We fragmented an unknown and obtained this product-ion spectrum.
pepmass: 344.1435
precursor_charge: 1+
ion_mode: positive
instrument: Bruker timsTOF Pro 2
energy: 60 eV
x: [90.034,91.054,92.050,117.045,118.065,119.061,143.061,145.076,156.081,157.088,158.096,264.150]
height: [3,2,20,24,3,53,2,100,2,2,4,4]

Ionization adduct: [M+H]+. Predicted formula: C18H21N3O2S. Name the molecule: 3-(methanesulfonylmethyl)-2-methyl-N-({5-methylimidazo[1,2-a]pyridin-2-yl}methyl)aniline. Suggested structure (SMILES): Cc1c(CS(C)(=O)=O)cccc1NCc1cn2c(C)cccc2n1.
